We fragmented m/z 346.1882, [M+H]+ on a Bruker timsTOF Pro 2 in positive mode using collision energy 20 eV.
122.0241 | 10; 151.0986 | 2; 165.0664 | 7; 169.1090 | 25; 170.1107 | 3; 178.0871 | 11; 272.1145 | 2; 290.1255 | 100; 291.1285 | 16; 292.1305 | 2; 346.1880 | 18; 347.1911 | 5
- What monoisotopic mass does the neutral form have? 345.1801
- Which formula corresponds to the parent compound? C17H23N5O3
- Annotated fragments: 290.1255 C13H16N5O3+; 178.0871 C10H12NO2+; 169.1090 C7H13N4O+; 165.0664 C8H9N2O2+; 122.0241 C6H4NO2+
- Predicted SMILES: Cc1n[nH]c(C2CN(C(=O)c3cccnc3OCC(C)C)CCO2)n1
